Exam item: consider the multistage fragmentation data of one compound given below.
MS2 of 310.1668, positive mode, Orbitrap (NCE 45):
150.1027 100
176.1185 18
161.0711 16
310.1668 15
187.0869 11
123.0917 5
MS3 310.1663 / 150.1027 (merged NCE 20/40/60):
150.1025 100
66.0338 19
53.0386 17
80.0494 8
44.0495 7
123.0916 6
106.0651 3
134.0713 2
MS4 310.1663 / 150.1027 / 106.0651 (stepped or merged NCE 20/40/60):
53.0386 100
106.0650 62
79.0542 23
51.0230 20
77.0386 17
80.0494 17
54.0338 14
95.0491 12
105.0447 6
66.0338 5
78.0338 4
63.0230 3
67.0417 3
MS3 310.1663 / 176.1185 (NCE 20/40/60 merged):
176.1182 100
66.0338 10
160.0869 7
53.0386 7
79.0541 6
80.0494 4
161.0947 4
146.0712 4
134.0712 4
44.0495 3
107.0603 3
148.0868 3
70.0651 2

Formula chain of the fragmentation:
C17H20N5O+, minus C9H8N2O gives C8H12N3+, minus CH4N2 gives C7H8N+
C17H20N5O+, minus C7H6N2O gives C10H14N3+
Question: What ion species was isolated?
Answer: [M+H]+
Question: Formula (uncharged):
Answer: C17H19N5O
Question: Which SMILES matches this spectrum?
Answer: Cc1ncnc(N2CCN(c3nc4ccccc4o3)CC2)c1C
Question: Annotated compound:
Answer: 2-[4-(5,6-Dimethylpyrimidin-4-yl)piperazin-1-yl]-1,3-benzoxazole
